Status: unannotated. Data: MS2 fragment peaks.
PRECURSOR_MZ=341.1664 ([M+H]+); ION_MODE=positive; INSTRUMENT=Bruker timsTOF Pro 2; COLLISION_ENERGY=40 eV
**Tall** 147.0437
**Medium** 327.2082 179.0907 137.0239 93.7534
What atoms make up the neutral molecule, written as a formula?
C20H21FN2O2
Can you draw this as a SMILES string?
O=C(c1ccc2c(c1)CCO2)N1CCC(Nc2ccc(F)cc2)CC1
